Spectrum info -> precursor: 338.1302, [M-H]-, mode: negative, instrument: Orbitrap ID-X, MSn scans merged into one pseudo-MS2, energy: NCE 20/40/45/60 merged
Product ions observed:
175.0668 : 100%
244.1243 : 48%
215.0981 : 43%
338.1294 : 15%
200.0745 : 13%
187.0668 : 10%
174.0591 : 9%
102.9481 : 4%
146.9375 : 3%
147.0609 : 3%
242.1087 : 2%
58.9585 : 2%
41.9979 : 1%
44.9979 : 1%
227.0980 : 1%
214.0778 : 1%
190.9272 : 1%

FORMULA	C19H18FN3O2
NAME	3-[3-(4-FLUOROPHENYL)-1H-PYRAZOL-5-YL]-1-(FURAN-3-CARBONYL)PIPERIDINE
SMILES	O=C(c1ccoc1)N1CCCC(c2cc(-c3ccc(F)cc3)n[nH]2)C1
